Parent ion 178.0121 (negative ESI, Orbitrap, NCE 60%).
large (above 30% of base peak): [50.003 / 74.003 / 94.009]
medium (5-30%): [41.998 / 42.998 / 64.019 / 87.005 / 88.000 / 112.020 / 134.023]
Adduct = [M-H]-
Formula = C6H4F3NO2
Smiles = O=C(O)c1ccc(C(F)(F)F)[nH]1
